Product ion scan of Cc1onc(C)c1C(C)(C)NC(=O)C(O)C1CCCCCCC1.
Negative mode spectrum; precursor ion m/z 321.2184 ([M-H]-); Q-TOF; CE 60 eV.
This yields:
major (> 30 %) at m/z 139.1140 [C9H15O-].
moderate (5–30 %) at m/z 65.9985 [C3NO-],96.0442 [C5H6NO-],137.0960 [C9H13O-].
minor (≤ 5 %) at m/z 78.0349 [C5H4N-].
Ion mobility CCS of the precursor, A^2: 180.8
